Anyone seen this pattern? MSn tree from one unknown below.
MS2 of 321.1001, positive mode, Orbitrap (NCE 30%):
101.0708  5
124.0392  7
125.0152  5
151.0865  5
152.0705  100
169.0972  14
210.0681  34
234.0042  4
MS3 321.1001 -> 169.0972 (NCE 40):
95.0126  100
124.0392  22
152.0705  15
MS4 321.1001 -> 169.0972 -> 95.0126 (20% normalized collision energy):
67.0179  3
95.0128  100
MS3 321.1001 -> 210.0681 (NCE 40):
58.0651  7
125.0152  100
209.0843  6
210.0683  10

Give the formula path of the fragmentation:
C16H18ClN2O3+ -(C8H5ClO)-> C8H13N2O2+ -(C3H10N2)-> C5H3O2+
C16H18ClN2O3+ -(C5H5NO2)-> C11H13ClNO+
{"adduct": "[M+H]+", "formula": "C16H17ClN2O3", "smiles": "O=C(Cc1ccc(Cl)cc1)NCCCNC(=O)c1ccco1"}
